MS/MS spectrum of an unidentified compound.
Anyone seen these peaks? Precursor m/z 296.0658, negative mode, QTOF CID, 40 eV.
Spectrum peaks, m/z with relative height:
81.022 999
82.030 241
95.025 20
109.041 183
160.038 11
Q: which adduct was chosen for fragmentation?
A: [M-H]-
Q: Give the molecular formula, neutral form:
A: C13H10F3N3O2
Q: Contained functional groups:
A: amide, benzene ring, trifluoromethyl
Q: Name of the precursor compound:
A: 2-(6-oxo-1,6-dihydropyridazin-1-yl)-N-[4-(trifluoromethyl)phenyl]acetamide
Q: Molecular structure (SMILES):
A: O=C(Cn1ncccc1=O)Nc1ccc(C(F)(F)F)cc1
